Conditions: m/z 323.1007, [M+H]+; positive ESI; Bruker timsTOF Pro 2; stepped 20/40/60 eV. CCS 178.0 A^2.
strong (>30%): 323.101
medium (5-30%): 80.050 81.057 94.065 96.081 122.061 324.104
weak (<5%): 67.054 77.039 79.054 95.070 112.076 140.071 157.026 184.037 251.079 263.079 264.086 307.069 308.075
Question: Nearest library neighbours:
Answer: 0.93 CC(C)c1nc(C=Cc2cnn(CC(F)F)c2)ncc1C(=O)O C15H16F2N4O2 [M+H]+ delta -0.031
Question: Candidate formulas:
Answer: C8H16Cl2N10 (-0.7 ppm), C16H13F3N2O2 (+1.6 ppm), C8H20FN2O8P (-2.2 ppm); 72 CHNOPSFCl formulas within 10 ppm
Question: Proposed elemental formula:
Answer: C16H13F3N2O2
Question: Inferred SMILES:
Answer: c1(C(C)C)nc(C=Cc2cc(F)c(F)c(F)c2)ncc1C(=O)O
